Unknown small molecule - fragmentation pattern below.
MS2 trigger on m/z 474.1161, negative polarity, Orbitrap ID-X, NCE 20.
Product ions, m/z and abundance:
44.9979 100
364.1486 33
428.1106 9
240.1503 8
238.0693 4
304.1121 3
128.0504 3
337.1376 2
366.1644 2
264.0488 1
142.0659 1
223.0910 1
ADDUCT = [M+HCOO]-
FORMULA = C21H23N3O3S2
GROUPS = amide; sulfonamide; benzene ring; thiophene
SMILES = CC1=C(c2ccccc2)S(=O)(=O)N=C1N1CCCN(C(=O)Cc2cccs2)CC1
NAME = 1-[4-(4-METHYL-1,1-DIOXIDO-5-PHENYL-3-ISOTHIAZOLYL)-1,4-DIAZEPAN-1-YL]-2-(2-THIENYL)ETHANONE
